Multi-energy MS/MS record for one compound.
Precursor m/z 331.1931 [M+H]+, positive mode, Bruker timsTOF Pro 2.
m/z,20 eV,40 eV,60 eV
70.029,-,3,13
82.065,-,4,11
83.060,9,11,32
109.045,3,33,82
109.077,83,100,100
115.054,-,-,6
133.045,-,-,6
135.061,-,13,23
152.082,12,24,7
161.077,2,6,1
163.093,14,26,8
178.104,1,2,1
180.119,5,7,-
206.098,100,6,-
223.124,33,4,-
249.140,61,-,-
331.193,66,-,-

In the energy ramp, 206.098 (C12H13FNO+) starts as the base peak and 109.077 (C6H9N2+) ends as it.
{"fragments": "249.140 C14H18FN2O+; 223.124 C12H16FN2O+; 206.098 C12H13FNO+; 163.093 C11H12F+; 152.082 C7H10N3O+; 135.061 C9H8F+; 109.077 C6H9N2+; 109.045 C7H6F+", "formula": "C18H23FN4O", "smiles": "n1cc(C(C)NC(=O)N2CCC(Cc3ccc(F)cc3)C2)cn1C"}
